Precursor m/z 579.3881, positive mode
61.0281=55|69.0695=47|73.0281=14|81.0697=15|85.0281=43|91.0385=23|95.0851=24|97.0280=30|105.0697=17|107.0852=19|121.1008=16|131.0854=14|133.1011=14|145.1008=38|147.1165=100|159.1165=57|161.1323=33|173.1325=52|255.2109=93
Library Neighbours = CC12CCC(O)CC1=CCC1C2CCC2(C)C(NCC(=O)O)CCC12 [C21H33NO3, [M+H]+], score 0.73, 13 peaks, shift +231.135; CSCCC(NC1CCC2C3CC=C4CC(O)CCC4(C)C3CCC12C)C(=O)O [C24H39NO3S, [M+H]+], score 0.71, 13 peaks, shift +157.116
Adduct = [M+H]+
Neutral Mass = 578.3819
Formula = C33H54O8
Fragments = 255.2109 C19H27+, 173.1325 C13H17+, 159.1165 C12H15+, 147.1165 C11H15+, 61.0281 C2H5O2+
Np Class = Terpenoids; Steroids; Spirostane steroids
Smiles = CC1CCC2(OC1)OC1CC3C4CCC5CC(OC6OC(CO)C(O)C(O)C6O)CCC5(C)C4CCC3(C)C1C2C
Name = TIMOSAPONIN A1
Reported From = Anemarrhena asphodeloides, Solanum melongena, among others
Instrument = Orbitrap ID-X
Collision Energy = 60% (normalized)
